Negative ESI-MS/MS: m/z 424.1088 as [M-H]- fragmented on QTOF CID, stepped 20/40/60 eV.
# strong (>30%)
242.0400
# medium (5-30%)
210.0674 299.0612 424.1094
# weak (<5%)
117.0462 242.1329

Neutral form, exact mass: 425.1158
State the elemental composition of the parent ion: C20H18N5O4S-
m/z 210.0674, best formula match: C12H8N3O-
Determine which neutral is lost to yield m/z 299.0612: C6H7NO2
What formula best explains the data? C20H19N5O4S
Canonical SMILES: O=C(CSc1nnc(-c2ccco2)n1-c1ccccc1)NC(=O)CN1CCCC1=O
